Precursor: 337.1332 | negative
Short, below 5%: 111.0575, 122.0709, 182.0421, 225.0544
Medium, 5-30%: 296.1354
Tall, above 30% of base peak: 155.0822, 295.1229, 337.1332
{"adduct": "[M-H]-", "neutral_mass": "338.1413", "candidate_formulas": "C15H22N4O3S (-2.3 ppm), C10H17F3N8O2 (-6.4 ppm), C14H23FO8 (+8.2 ppm), C13H19FN8S (-9.7 ppm); 55 CHNOPSFCl formulas within 10 ppm", "formula": "C15H22N4O3S", "fragments": "295.1229 C13H19N4O2S-, 155.0822 C7H11N2O2-, 111.0575 C5H7N2O-", "rdbe": "7", "smiles": "CCCC1(C)NC(=O)N(Cc2csc(N(CC)C(C)=O)n2)C1=O", "name": "N-ethyl-N-{4-[(4-methyl-2,5-dioxo-4-propylimidazolidin-1-yl)methyl]-1,3-thiazol-2-yl}acetamide", "instrument": "Bruker timsTOF Pro 2", "collision_energy": "20/40/60 eV combined", "ccs": "184.3"}
